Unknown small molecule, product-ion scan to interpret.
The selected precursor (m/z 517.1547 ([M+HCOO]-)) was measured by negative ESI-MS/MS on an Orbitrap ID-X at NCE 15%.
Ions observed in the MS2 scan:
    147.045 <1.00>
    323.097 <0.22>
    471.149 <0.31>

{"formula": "C21H28O12", "smiles": "O=C(C=Cc1ccccc1)OC1C(CO)OC(CO)(OC2OC(CO)C(O)C(O)C2O)C1O"}
